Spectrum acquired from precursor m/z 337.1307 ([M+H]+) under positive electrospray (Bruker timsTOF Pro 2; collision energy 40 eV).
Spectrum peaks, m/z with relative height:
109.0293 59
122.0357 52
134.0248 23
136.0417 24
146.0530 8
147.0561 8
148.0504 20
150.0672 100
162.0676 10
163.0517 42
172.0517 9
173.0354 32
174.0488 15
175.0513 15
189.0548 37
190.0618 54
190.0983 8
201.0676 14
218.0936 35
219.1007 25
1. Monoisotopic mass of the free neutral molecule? 336.1222
2. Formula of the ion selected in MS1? C18H17N4O3+
3. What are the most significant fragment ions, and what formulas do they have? 218.0936 C11H12N3O2+, 190.0618 C9H8N3O2+, 150.0672 C7H8N3O+, 122.0357 C5H4N3O+, 109.0293 C6H5O2+
4. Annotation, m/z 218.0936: C11H12N3O2+
5. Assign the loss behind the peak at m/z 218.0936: C7H5NO
6. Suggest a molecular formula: C18H16N4O3
7. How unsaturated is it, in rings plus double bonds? 13
8. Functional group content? amide, nitrile, benzene ring, furan, pyrazole
9. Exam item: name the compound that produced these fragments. 3-[(3-cyanophenoxy)methyl]-N-(1-ethyl-1H-pyrazol-4-yl)furan-2-carboxamide
10. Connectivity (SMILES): CCn1cc(NC(=O)c2occc2COc2cccc(C#N)c2)cn1
